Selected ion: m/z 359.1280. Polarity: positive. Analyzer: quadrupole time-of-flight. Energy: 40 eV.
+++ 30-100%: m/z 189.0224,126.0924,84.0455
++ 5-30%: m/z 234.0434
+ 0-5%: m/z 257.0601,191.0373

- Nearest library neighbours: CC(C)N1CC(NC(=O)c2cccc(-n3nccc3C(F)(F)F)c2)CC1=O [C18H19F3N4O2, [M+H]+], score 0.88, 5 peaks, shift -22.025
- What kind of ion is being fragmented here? [M+H]+
- Neutral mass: 358.1197
- Formula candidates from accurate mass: C18H19ClN4O2 (+3.0 ppm), C11H21F3N6S2 (-3.9 ppm), C19H22N2OS2 (+9.4 ppm); 96 CHNOPSFCl formulas within 10 ppm
- Anyone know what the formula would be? C18H19ClN4O2
- Identify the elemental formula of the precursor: C18H20ClN4O2+
- Fragmentation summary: 234.0434 C11H9ClN3O+; 189.0224 C10H6ClN2+; 126.0924 C7H12NO+; 84.0455 C4H6NO+
- Molecular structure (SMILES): CC(C)N1CC(NC(=O)c2ccnc(-c3ccc(Cl)cc3)n2)CC1=O
